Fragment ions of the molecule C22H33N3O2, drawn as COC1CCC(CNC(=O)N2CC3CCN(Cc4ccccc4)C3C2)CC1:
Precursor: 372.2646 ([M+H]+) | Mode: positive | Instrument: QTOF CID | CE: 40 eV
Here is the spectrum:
91.055	100	C7H7+
96.081	3	C6H10N+
111.092	7	C6H11N2+
125.071	3	C6H9N2O+
186.128	7	C13H16N+
201.139	3	C13H17N2+
203.155	43	C13H19N2+
229.135	62	C14H17N2O+
372.264	5	C22H34N3O2+
CCS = 196.6
